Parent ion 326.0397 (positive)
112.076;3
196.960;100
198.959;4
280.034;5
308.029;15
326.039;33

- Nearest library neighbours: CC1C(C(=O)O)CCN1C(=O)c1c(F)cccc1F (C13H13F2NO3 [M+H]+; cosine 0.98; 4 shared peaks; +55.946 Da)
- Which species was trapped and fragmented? [M+H]+
- Elemental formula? C14H16BrNO3
- For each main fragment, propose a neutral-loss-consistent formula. 308.029 C14H15BrNO2+; 280.034 C13H15BrNO+; 196.960 C8H6BrO+
- Functional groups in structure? carboxylic acid; amide; benzene ring; piperidine; aryl bromide
- Annotation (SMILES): Cc1ccc(Br)cc1C(=O)N1CCCC(C(=O)O)C1
- Instrument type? Bruker timsTOF Pro 2
- Energy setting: 20 eV
- Collision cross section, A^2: 162.6
